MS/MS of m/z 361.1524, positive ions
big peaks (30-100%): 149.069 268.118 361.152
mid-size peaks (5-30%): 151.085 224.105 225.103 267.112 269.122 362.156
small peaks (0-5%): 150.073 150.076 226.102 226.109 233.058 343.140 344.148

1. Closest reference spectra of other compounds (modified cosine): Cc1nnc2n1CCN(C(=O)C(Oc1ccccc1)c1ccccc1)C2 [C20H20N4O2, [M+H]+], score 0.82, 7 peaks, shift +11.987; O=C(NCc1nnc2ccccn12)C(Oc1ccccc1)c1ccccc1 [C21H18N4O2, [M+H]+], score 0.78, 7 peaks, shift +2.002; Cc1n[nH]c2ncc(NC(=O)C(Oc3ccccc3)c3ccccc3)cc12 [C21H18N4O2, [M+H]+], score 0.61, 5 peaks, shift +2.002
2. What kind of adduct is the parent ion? [M+Na]+
3. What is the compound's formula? C20H22N2O3
4. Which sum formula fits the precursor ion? C20H22N2NaO3+
5. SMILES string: NC(=O)C1CCCN(C(=O)C(Oc2ccccc2)c2ccccc2)C1
6. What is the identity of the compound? 1-(2-phenoxy-2-phenylacetyl)piperidine-3-carboxamide
7. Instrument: Bruker timsTOF Pro 2
8. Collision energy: stepped 20/40/60 eV
9. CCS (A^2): 181.1
